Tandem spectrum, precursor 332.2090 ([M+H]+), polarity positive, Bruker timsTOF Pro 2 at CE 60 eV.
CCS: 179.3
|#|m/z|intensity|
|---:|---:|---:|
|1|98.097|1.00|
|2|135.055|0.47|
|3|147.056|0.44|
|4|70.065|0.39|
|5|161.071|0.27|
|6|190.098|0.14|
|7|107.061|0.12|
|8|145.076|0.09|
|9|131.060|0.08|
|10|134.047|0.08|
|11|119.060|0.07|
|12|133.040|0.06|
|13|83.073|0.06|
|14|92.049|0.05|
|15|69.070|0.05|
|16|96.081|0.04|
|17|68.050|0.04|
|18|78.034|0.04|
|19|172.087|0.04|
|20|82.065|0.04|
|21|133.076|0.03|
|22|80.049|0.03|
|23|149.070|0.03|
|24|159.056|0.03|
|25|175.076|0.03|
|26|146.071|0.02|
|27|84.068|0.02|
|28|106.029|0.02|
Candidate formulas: C14H26FN5O3 (-0.7 ppm), C9H27ClFN9O (+1.8 ppm), C17H25N5O2 (+2.7 ppm), C12H23F2N9 (-8.2 ppm), C22H25N3 (-9.4 ppm); 16 CHNOPSFCl formulas within 10 ppm. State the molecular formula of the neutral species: C17H25N5O2. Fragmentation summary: 147.056 C8H7N2O+, 135.055 C7H7N2O+, 98.097 C6H12N+. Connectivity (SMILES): CC1(C(=O)N2CCN(c3ncccc3C(N)=O)CC2)CCCNC1.
